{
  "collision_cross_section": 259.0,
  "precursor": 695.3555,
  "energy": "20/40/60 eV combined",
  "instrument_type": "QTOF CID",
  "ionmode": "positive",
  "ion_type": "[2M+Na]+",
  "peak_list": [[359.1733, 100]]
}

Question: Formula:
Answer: C21H24N2O2
Question: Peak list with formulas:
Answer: 359.1733 C21H24N2NaO2+
